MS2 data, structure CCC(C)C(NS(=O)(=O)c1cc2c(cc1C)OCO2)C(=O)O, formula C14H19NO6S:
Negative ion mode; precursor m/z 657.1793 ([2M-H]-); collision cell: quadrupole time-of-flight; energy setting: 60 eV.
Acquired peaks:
m/z 135.045=14, 199.007=100, 214.018=49, 328.086=20
